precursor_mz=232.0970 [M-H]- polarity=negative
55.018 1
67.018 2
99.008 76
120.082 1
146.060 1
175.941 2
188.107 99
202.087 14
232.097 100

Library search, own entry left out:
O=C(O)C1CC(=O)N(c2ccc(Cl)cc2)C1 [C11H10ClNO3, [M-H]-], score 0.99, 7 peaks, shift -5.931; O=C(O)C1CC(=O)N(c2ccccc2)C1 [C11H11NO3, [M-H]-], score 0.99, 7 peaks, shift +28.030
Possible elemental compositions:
C8H16ClN5O (-0.3 ppm), C7H16N5O2P (+0.5 ppm), C8H15F4NO2 (+1.7 ppm), C6H12FN7O2 (+2.7 ppm), C13H15NO3 (-3.9 ppm); 6 CHNOPSFCl formulas within 5 ppm
Deduce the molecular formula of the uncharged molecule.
C13H15NO3
What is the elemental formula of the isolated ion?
C13H14NO3-
Mass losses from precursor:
CH2O (formaldehyde) to 202.087; CO2 (carbon dioxide) to 188.107
Give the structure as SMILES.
Cc1ccc(N2CC(C(=O)O)CC2=O)cc1C
Instrument:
Orbitrap ID-X
Collision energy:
NCE 20
